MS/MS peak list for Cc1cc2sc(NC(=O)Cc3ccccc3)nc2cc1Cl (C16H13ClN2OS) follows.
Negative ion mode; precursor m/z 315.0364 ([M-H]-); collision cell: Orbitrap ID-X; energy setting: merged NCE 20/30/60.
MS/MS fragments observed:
161.0177 : 0.02 C8H5N2S-, 169.9835 : 0.09 C7H5ClNS-, 196.9943 : 1.00 C8H6ClN2S-, 315.0354 : 0.36 C16H12ClN2OS-
